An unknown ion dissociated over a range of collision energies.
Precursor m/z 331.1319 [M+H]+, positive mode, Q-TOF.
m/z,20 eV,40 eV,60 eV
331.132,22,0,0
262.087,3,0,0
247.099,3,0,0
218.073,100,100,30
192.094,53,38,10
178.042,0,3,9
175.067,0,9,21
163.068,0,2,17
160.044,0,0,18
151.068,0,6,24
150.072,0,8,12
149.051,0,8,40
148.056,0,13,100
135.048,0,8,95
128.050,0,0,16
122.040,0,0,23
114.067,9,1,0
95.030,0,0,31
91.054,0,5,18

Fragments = 218.073 C11H9FN3O+; 192.094 C10H11FN3+; 175.067 C10H8FN2+; 163.068 C9H8FN2+; 160.044 C9H5FN2+; 95.030 C6H4F+
Formula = C15H15FN6O2
Name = 3-[1-(3-fluorophenyl)-5-methyl-1H-pyrazol-3-yl]-1-[(5-methyl-1,2,4-oxadiazol-3-yl)methyl]urea
Smiles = Cc1nc(CNC(=O)Nc2cc(C)n(-c3cccc(F)c3)n2)no1
